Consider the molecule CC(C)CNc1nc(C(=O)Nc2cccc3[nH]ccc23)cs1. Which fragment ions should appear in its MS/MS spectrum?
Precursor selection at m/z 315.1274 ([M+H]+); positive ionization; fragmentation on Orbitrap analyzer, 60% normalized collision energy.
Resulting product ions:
Large, over 30%: m/z 57.0696 [C4H9+], 201.0690
Medium, 5 to 30%: m/z 99.0007 [C3H3N2S+], 71.9898, 122.0835, 155.0629 [C7H11N2S+]
Small, up to 5%: m/z 72.0804 [C4H10N+]
